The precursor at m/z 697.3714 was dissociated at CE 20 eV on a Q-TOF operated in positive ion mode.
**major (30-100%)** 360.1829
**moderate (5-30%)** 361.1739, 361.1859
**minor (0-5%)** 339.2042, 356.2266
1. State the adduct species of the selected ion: [2M+Na]+
2. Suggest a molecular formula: C19H23N5O
